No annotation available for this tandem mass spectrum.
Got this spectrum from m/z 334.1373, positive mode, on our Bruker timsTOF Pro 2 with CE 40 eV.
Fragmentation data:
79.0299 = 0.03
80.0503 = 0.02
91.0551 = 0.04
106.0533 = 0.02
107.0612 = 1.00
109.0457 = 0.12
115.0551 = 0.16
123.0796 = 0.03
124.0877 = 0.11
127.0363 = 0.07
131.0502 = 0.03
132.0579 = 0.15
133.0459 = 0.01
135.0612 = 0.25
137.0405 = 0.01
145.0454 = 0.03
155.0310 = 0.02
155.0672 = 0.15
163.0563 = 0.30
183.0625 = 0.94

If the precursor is [M+H]+, then M = 334.1373 - 1.0073 = 333.1300 Da.
Of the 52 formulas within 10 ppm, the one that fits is C17H17F2N3O2 (+3.4 ppm, RDBE 10).
Identify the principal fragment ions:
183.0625 C10H9F2O+, loss of C7H9N3O
163.0563 C7H9F2O2+, loss of C10H9N3
155.0672 C9H9F2+, loss of C8H9N3O2
127.0363 C7H5F2+, loss of C10H13N3O2
109.0457 C4H7F2O+, loss of C13H11N3O
Q: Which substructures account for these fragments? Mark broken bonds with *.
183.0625 *C1Cc2ccccc2OC1C(F)F
Our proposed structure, CC(NC(=O)C1Cc2ccccc2OC1C(F)F)c1cnccn1, matches the formula C17H17F2N3O2.
